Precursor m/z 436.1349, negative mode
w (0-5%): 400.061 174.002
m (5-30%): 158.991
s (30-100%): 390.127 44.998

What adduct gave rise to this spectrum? [M+HCOO]-
Best-fit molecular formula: C19H22FN3O3S
Structure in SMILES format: O=C(CC1CCCCN1S(=O)(=O)c1ccc(F)cc1)NCc1cccnc1
Which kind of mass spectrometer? Orbitrap ID-X
Which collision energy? 20% (normalized)
